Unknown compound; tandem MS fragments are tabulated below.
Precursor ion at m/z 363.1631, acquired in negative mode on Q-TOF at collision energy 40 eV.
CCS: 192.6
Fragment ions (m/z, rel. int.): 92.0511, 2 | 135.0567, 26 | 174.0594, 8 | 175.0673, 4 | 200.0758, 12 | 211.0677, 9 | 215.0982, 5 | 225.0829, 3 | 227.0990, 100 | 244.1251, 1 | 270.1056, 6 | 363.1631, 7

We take [M-H]-, so the intact neutral weighs 363.1631 + 1.0073 = 364.1704 Da.
Elemental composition C21H21FN4O (+1.2 ppm, RDBE 13), picked from 67 formulas within 10 ppm.
Fragment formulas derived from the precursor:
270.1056 C15H13FN3O-, loss of C6H7N
227.0990 C14H12FN2-, loss of C7H8N2O
225.0829 C14H10FN2-, loss of C7H10N2O
215.0982 C13H12FN2-, loss of C8H8N2O
211.0677 C13H8FN2-, loss of C8H12N2O
200.0758 C12H9FN2-, loss of C9H11N2O
175.0673 C10H8FN2-, loss of C11H12N2O
174.0594 C10H7FN2-, loss of C11H13N2O
135.0567 C7H7N2O-, loss of C14H13FN2
Candidate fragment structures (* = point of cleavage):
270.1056 *C(=O)N1CCCCC1c1ncc(-c2cccc(F)c2)[nH]1
227.0990 *CCCCC(*)c1ncc(-c2cccc(F)c2)[nH]1
215.0982 *CCCC(*)c1ncc(-c2cccc(F)c2)[nH]1
200.0758 *CCC(*)c1ncc(-c2cccc(F)c2)[nH]1
Record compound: 5-{2-[5-(3-fluorophenyl)-1H-imidazol-2-yl]piperidine-1-carbonyl}-2-methylpyridine [C21H21FN4O] Cc1ccc(C(=O)N2CCCCC2c2ncc(-c3cccc(F)c3)[nH]2)cn1
